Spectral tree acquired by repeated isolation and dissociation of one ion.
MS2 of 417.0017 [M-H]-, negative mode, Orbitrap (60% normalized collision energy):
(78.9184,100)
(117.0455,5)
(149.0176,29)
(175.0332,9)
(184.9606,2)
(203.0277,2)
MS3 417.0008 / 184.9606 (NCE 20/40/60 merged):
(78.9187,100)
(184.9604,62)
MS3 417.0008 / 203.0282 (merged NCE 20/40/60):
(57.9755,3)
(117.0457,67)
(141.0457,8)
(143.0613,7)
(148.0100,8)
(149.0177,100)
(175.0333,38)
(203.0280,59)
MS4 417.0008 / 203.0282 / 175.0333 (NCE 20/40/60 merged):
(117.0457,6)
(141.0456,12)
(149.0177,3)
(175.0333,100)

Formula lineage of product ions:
C17H14BrN4O2S-, minus C7H7BrN2O gives C10H7N2OS-, minus CO gives C9H7N2S-
Candidate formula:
C17H15BrN4O2S
Suggested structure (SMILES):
CC(Sc1nc2ccccc2[nH]1)C(=O)NN=Cc1cc(Br)ccc1O
Name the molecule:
KH7
